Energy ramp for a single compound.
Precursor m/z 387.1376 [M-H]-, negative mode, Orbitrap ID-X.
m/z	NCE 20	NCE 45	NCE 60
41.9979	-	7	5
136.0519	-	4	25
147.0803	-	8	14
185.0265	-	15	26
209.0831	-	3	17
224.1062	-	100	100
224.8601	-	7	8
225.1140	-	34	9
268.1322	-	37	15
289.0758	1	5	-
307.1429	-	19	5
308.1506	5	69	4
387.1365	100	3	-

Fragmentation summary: 185.0265 C8H9O3S-. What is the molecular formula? C20H24N2O4S. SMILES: c1(S(=O)(=O)Nc2ccc(CC(=O)NC3CC3)cc2)cc(C)c(OC)c(C)c1.
